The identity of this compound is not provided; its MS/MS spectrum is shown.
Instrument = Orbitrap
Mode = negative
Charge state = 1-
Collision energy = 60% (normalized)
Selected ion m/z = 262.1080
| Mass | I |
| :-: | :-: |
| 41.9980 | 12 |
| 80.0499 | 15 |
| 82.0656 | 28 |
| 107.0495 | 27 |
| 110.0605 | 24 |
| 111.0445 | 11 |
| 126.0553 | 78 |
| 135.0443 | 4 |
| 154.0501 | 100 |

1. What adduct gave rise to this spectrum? [M-H]-
2. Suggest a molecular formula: C14H17NO4
3. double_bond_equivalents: 7
4. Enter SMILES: O=C(O)C1CCCCN1C(=O)OCc1ccccc1
5. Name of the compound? (S)-1-N-Cbz-Pipecolinic acid
